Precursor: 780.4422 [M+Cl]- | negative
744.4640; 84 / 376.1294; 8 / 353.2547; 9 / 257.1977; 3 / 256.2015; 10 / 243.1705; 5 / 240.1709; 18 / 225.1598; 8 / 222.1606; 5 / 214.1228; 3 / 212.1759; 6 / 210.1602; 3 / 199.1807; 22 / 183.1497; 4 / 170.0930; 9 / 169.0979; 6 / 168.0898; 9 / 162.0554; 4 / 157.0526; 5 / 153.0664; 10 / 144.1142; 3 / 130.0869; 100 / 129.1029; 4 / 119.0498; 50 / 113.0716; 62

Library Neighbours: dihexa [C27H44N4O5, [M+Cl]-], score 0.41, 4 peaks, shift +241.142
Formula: C38H63N7O8
Precursor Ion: C38H63ClN7O8-
Neutral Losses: ClH (hydrogen chloride) to 744.4640
Name: Neuromedin N
Smiles: CCC(C)C(NC(=O)C(Cc1ccc(O)cc1)NC(=O)C1CCCN1C(=O)C(NC(=O)C(N)CCCCN)C(C)CC)C(=O)NC(CC(C)C)C(=O)O
Instrument: Orbitrap ID-X
Collision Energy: stepped or merged NCE 15/20/60
